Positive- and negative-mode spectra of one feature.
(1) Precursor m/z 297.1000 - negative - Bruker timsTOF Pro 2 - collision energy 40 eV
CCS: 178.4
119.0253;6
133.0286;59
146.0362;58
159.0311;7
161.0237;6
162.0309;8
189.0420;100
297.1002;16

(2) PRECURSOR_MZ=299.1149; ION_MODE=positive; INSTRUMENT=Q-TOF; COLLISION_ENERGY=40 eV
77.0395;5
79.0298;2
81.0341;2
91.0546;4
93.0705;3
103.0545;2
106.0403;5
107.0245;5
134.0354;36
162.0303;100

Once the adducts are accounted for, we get 298.1073 from 297.1000 as [M-H]-; 298.1076 from 299.1149 as [M+H]+.
Give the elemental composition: C15H14N4O3. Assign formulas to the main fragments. from the [M+H]+ precursor, 162.0303 C7H4N3O2+, 134.0354 C6H4N3O+, 106.0403 C5H4N3+, 91.0546 C7H7+, 77.0395 C6H5+. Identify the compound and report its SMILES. O=C(c1cnc2[nH]c(=O)[nH]c2c1)N1CC(Cc2ccoc2)C1.
